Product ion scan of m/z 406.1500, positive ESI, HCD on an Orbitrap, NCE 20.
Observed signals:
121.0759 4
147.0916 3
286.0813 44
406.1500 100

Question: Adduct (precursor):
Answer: [M+H]+
Question: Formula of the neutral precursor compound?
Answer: C22H20FN5S
Question: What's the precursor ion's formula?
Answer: C22H21FN5S+
Question: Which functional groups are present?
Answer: benzene ring, pyridine, piperazine, thiophene, pyrimidine, aryl fluoride
Question: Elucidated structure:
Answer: Cc1sc2ncnc(N3CCN(c4ccccn4)CC3)c2c1-c1ccc(F)cc1
Question: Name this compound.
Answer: 1-[5-(4-fluorophenyl)-6-methylthieno[2,3-d]pyrimidin-4-yl]-4-(pyridin-2-yl)piperazine
